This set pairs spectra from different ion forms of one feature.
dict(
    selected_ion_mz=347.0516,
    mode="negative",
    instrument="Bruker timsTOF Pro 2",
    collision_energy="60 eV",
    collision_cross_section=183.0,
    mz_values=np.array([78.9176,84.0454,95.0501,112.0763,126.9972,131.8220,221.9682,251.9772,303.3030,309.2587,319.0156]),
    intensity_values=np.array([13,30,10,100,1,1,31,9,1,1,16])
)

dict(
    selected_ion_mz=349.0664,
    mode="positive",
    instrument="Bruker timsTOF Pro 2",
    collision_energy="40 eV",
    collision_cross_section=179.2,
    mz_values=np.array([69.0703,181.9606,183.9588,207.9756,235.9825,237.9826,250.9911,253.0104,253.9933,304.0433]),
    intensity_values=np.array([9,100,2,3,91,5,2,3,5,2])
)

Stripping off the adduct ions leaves 348.0589 from 347.0516 as [M-H]-, 348.0591 from 349.0664 as [M+H]+.
Elemental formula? C15H17BrN4O. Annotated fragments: from the [M-H]- precursor, 221.9682 C8H5BrN3-, 112.0763 C6H10NO-, 95.0501 C6H7O-, 84.0454 C4H6NO-, 78.9176 Br-. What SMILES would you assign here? CC1(C(=O)NCc2nc(-c3ccc(Br)cc3)n[nH]2)CCC1.
